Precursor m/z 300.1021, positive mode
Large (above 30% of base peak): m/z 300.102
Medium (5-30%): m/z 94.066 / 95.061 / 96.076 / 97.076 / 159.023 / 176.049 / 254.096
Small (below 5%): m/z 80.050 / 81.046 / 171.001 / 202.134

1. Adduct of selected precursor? [M+H]+
2. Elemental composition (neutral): C12H17N3O4S
3. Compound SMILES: CC12CN(S(=O)(=O)c3c(C)cnn3C)C(C(=O)O)(C1)C2
4. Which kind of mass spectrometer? Bruker timsTOF Pro 2
5. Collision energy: 20/40/60 eV combined
6. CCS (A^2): 160.6
